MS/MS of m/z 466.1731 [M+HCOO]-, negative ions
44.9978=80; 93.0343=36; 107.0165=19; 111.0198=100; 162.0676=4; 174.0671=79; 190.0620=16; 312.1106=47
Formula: C22H23N5O4
Fragments: 312.1106 C15H14N5O3-, 174.0671 C9H8N3O-, 162.0676 C8H8N3O-, 111.0198 C4H3N2O2-, 93.0343 C6H5O-, 44.9978 CHO2-
Groups: amide, carbamate, benzene ring
Smiles: c1ccc(COC(=O)NCC(=O)N2CC(n3cc(COc4ccccc4)nn3)C2)cc1
Instrument: Orbitrap ID-X
Collision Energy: NCE 20%
